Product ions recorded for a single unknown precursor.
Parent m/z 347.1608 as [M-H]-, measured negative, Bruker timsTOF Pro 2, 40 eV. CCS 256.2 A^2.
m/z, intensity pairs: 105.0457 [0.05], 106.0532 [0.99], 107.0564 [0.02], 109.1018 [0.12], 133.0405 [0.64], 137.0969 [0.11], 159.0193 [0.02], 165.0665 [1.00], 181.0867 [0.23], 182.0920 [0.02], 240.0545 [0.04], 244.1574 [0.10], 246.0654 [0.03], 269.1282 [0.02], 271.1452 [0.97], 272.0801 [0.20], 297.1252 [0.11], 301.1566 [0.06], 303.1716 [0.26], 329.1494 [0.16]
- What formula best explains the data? C18H24N2O5
- Which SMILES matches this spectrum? COC(=O)Nc1ccc(NC(=O)CC2(C(=O)O)CCCCCC2)cc1
- Any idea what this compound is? 1-[({4-[(methoxycarbonyl)amino]phenyl}carbamoyl)methyl]cycloheptane-1-carboxylic acid
